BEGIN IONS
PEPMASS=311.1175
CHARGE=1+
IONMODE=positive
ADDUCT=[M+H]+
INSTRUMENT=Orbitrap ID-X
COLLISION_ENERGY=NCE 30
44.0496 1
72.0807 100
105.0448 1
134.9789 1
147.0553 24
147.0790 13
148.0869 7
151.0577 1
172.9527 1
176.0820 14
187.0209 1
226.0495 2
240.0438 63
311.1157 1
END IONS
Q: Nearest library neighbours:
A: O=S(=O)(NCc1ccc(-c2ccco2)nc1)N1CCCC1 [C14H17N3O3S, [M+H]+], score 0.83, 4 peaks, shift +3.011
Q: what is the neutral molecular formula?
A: C13H18N4O3S
Q: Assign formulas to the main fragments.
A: 240.0438 C9H10N3O3S+; 147.0553 C8H7N2O+; 72.0807 C4H10N+
Q: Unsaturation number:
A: 7
Q: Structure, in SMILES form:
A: O=S(=O)(NCCn1cc(-c2ccoc2)cn1)N1CCCC1
